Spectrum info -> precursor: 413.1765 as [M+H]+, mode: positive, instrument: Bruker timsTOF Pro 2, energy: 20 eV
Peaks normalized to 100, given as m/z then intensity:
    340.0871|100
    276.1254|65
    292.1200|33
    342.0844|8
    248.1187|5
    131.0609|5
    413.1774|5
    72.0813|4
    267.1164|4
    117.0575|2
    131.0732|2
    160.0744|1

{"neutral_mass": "412.1681", "neutral_losses": "C4H11N (diethylamine) to 340.0871", "formula": "C20H24N6O2S", "rdbe": "12", "smiles": "CCN(CC)S(=O)(=O)c1ccc2c(c1)CCN2Cc1nnnn1-c1ccccc1", "name": "N,N-diethyl-1-[(1-phenyl-1H-1,2,3,4-tetrazol-5-yl)methyl]-2,3-dihydro-1H-indole-5-sulfonamide"}
